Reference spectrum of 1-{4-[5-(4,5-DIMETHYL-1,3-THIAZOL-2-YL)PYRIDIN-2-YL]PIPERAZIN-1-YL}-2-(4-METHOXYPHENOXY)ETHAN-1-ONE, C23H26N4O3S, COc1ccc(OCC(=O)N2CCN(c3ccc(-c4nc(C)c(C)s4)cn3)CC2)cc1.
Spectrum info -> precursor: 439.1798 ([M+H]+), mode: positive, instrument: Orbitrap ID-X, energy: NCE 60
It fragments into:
109.0646 5 C7H9O+
137.0595 6 C8H9O2+
169.0608 3
205.0670 11
206.0746 13 C10H12N3S+
218.0747 100 C11H12N3S+
230.0747 52 C12H12N3S+
232.0904 41 C12H14N3S+
244.0901 3 C13H14N3S+
258.1061 5 C14H16N3S+
273.1170 9 C14H17N4S+
